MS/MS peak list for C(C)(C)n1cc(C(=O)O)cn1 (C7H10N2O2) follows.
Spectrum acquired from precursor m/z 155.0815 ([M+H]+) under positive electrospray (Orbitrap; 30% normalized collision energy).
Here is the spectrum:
# 0-5%
42.0337, 70.0284, 155.0811
# 5-30%
41.0384, 43.0540, 95.0236, 109.0756
# 30-100%
69.0443, 113.0341
